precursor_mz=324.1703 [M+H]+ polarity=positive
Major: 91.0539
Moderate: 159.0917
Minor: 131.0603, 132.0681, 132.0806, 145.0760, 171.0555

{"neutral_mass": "323.1634", "formula": "C19H21N3O2", "precursor_ion": "C19H22N3O2+", "fragments": "159.0917 C10H11N2+, 132.0806 C9H10N+, 132.0681 C8H8N2+, 91.0539 C7H7+", "smiles": "COCCn1ccc2c(NC(=O)NCc3ccccc3)cccc21", "name": "1-benzyl-3-(1-(2-methoxyethyl)-1H-indol-4-yl)urea", "instrument": "Orbitrap ID-X", "collision_energy": "NCE 60"}
